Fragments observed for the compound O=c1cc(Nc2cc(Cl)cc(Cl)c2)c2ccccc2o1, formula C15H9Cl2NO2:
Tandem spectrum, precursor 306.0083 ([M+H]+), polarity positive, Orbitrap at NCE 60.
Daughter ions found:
strong [>30%]: m/z 91.0541	159.9718 [C6H4Cl2N+]	278.0148 [C14H10Cl2NO+]	306.0100 [C15H10Cl2NO2+]	187.9669	263.9988	243.0455 [C14H10ClNO+]	183.9719
